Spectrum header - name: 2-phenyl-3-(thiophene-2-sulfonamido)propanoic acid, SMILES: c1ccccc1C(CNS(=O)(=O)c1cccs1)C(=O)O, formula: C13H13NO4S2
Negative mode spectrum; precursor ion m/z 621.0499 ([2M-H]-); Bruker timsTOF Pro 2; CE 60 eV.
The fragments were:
# +++ [> 30 %]
161.969
# ++ [5–30 %]
77.966, 163.964
